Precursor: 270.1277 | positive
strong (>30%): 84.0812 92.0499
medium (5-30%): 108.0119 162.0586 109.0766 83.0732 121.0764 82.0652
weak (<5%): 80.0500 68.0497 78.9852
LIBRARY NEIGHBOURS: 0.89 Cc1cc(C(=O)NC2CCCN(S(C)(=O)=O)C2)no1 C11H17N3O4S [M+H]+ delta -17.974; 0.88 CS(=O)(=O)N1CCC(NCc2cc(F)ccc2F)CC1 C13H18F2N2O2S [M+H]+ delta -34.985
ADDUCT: [M+H]+
FORMULA: C12H19N3O2S
RDBE: 5
GROUPS: secondary amine, sulfonamide, pyridine, piperidine
SMILES: CS(=O)(=O)N1CCC(NCc2ccccn2)CC1
INSTRUMENT: Bruker timsTOF Pro 2
COLLISION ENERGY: 40 eV
CCS: 154.4
